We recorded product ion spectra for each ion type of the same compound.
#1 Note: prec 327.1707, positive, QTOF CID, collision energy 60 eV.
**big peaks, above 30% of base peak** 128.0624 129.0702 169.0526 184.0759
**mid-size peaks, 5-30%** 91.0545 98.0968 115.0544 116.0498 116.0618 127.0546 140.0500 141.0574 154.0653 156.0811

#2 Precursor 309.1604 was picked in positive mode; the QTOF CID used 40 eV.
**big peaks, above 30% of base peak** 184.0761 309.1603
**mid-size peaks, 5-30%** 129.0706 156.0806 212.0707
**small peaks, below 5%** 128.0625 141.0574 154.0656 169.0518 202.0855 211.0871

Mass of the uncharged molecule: 326.1634 from 327.1707 as [M+H]+, 326.1637 from 309.1604 as [M+H-H2O]+.
Which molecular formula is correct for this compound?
C19H22N2O3
Interpreted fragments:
from the [M+H-H2O]+ precursor, 212.0707 C13H10NO2+; 211.0871 C13H11N2O+; 184.0761 C12H10NO+; 169.0518 C11H7NO+; 156.0806 C11H10N+
Annotated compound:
{1-[5-(3-methylphenoxy)pyridine-2-carbonyl]piperidin-2-yl}methanol
Which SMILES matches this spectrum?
Cc1cccc(Oc2ccc(C(=O)N3CCCCC3CO)nc2)c1
